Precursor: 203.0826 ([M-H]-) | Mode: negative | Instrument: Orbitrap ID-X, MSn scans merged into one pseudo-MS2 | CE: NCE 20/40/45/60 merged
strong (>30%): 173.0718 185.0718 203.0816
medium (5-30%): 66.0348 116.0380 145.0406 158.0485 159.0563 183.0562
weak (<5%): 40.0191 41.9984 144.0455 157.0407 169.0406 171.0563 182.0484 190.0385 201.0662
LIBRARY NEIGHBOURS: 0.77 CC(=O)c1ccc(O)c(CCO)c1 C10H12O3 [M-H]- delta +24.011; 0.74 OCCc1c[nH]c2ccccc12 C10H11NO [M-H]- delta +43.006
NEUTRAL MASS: 204.0899
CANDIDATE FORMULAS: C11H12N2O2 (0.0 ppm), C6H13ClN6 (+4.2 ppm)
FORMULA: C11H12N2O2
PRECURSOR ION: C11H11N2O2-
NEUTRAL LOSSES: H2O (water) to 185.0718; CH2O (formaldehyde) to 173.0718
CLASS: Organoheterocyclic compounds / Diazanaphthalenes
NP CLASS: Alkaloids > Anthranilic acid alkaloids
SMILES: OCCCc1nc(O)c2ccccc2n1
NAME: Pegamine
MAIN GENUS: Peganum
